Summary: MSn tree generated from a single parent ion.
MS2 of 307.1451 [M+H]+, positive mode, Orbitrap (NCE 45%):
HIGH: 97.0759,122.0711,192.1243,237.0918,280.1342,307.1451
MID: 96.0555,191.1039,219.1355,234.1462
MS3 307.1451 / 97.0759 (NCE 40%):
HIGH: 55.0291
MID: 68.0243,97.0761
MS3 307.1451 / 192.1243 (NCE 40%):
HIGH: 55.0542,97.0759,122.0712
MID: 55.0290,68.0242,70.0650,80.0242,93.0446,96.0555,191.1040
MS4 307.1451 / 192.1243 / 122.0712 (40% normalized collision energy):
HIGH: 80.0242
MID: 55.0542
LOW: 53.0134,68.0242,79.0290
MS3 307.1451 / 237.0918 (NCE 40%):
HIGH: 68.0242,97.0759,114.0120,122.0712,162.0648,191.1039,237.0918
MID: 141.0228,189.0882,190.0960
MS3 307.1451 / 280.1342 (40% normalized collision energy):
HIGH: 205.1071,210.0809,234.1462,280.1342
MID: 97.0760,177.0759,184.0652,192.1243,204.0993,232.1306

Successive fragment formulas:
C12H19N8S+, minus C3H5N3S gives C9H14N5+
C12H19N8S+, minus CHN gives C11H18N7S+
formula: C12H18N8S
name: N-ETHYL-4-[3-(METHYLSULFANYL)-1H-1,2,4-TRIAZOL-1-YL]-6-(PYRROLIDIN-1-YL)-1,3,5-TRIAZIN-2-AMINE
smiles: CCNc1nc(N2CCCC2)nc(-n2cnc(SC)n2)n1
